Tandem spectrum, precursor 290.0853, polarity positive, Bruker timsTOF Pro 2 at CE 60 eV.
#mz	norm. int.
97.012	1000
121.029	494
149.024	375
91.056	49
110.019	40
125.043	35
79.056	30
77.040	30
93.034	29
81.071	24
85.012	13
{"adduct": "[M+H]+", "formula": "C15H15NO3S", "smiles": "CC(Cc1cccs1)NC(=O)c1ccc2c(c1)OCO2"}
